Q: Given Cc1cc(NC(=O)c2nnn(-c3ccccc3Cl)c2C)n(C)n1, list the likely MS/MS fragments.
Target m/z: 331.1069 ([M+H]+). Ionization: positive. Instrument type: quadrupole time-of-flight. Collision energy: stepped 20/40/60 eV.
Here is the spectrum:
110.072 : 10% C5H8N3+; 111.000 : 18% C6H4Cl+; 112.088 : 13% C5H10N3+; 138.067 : 41% C6H8N3O+; 152.027 : 41%; 164.027 : 29%; 179.038 : 14%; 192.023 : 16%; 267.125 : 8%; 275.107 : 20%; 303.102 : 100%; 331.108 : 13% C15H16ClN6O+
